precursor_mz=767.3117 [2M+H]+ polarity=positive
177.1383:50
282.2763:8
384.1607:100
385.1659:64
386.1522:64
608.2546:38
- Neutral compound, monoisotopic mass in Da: 383.1528
- what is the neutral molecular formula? C18H21N7OS
- Label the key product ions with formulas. 384.1607 C18H22N7OS+, 177.1383 C11H17N2+
- Groups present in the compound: aniline nitrogen; urea; benzene ring; pyrazole
- SMILES: s1c(NC(=O)N2Cc3ccccc3N(C)CC2C)nnc1-c1cn[nH]c1C
- Instrument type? Bruker timsTOF Pro 2
- Collision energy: 20 eV
- Collision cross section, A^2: 265.6
